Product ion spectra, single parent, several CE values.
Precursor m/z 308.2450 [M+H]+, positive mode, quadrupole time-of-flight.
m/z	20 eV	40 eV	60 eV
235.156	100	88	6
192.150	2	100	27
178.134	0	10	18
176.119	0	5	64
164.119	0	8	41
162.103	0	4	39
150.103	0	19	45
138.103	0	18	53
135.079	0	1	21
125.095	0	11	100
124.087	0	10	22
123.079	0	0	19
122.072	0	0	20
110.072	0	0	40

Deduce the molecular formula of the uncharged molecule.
C16H29N5O
Which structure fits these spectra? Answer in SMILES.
CC(C)c1nc(CC2CCN(C(=O)N(C)C(C)C)CC2)n[nH]1
Compound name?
N-methyl-N-(propan-2-yl)-4-{[5-(propan-2-yl)-1H-1,2,4-triazol-3-yl]methyl}piperidine-1-carboxamide
